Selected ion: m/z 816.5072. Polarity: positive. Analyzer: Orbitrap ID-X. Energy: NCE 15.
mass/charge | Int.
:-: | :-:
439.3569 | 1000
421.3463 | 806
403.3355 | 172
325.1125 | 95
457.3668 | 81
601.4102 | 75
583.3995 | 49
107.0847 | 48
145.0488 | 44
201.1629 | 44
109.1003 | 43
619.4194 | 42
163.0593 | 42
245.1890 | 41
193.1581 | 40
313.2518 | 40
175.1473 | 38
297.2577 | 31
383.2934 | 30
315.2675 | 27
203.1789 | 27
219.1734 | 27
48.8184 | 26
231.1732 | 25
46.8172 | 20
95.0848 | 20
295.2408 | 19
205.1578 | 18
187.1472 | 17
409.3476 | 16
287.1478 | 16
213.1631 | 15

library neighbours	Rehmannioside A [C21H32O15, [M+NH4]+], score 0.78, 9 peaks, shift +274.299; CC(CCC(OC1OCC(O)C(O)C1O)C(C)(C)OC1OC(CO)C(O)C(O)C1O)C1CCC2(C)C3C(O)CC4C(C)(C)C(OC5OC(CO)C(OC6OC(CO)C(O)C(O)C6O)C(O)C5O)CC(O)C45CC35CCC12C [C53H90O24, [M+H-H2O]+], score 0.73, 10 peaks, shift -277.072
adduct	[M+NH4]+
formula	C42H70O14
fragments	439.3569 C30H47O2+; 421.3463 C30H45O+; 403.3355 C30H43+
class	Steroids and steroid derivatives / Steroidal glycosides
groups	alcohol, glycoside, steroid-type tetracycle
name	(24Z)-26-(Hexopyranosyloxy)-1,21-dihydroxy-9,19-cyclolanost-24-en-3-yl hexopyranoside
smiles	CC(=CCCC(CO)C1CCC2(C)C3CCC4C(C)(C)C(OC5OC(CO)C(O)C(O)C5O)CC(O)C45CC35CCC12C)COC1OC(CO)C(O)C(O)C1O
